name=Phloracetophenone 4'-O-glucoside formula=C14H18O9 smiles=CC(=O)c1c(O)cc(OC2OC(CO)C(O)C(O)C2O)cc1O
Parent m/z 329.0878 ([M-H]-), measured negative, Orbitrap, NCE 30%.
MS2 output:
low abundance (<5%)	221.045 [C11H9O5-]	181.050 [C9H9O4-]	123.045 [C7H7O2-]
less abundant (5-30%)	209.045 [C10H9O5-]	191.035 [C10H7O4-]
abundant (>30%)	167.035 [C8H7O4-]
